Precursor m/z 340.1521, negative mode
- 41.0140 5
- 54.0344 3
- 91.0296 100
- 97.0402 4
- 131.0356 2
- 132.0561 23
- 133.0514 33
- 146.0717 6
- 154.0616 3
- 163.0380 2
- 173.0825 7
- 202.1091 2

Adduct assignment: [M-H]-. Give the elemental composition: C16H19N7O2. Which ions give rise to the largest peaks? 173.0825 C9H9N4-; 154.0616 C6H8N3O2-; 146.0717 C8H8N3-; 133.0514 C6H5N4-; 132.0561 C7H6N3-; 97.0402 C4H5N2O-; 91.0296 C5H3N2-; 54.0344 C3H4N-. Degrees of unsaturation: 11. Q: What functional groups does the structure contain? pyrrolidine; pyrimidine. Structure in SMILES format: Cn1c(N2CCC(Nc3ncnn4cccc34)C2)cc(=O)n(C)c1=O. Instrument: Orbitrap ID-X. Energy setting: 60% (normalized).
